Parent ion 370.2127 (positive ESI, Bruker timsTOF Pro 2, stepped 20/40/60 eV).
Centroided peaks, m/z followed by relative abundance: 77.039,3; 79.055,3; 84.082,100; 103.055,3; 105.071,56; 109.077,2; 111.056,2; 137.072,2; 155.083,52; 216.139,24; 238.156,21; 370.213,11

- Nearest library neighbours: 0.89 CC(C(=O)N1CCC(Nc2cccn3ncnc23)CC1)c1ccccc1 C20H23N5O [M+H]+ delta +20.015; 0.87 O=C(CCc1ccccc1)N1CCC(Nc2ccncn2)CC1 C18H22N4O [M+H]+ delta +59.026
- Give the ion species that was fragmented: [M+H]+
- Formulas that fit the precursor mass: C21H27N3O3 (+0.5 ppm), C16H27F4N3O2 (+4.0 ppm), C16H25F2N7O (-9.3 ppm); 44 CHNOPSFCl formulas within 10 ppm
- What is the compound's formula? C21H27N3O3
- Write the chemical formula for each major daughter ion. 238.156 C12H20N3O2+, 216.139 C14H18NO+, 155.083 C7H11N2O2+, 105.071 C8H9+, 84.082 C5H10N+
- Proposed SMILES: CC(C(=O)N1CCCCC1c1nnc(C2CCOCC2)o1)c1ccccc1
- Common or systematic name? (2R)-1-{2-[5-(oxan-4-yl)-1,3,4-oxadiazol-2-yl]piperidin-1-yl}-2-phenylpropan-1-one
